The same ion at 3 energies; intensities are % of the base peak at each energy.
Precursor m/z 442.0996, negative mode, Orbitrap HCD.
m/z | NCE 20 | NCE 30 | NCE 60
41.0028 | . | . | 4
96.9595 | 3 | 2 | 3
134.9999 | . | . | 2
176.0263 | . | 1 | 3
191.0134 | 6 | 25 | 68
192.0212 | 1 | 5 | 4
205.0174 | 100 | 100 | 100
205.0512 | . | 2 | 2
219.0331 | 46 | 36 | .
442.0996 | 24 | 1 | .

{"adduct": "[M-H]-", "fragments": "219.0331 C11H8ClN2O-; 205.0174 C10H6ClN2O-", "formula": "C22H22ClN3O3S", "smiles": "O=c1ccc(-c2ccc(Cl)cc2)nn1CCNS(=O)(=O)c1ccc2c(c1)CCCC2"}
